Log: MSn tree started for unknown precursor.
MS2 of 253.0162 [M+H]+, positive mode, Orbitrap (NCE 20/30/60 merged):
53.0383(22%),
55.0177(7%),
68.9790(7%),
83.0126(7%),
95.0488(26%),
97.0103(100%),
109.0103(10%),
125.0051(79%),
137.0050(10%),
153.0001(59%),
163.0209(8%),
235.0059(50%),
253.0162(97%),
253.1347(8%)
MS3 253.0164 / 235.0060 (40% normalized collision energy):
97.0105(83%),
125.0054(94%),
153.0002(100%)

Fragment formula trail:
C11H9O5S+, minus H2O gives C11H7O4S+
Q: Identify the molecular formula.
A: C11H8O5S
Q: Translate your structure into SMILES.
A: O=S(=O)(c1ccccc1)c1occc1C(=O)O
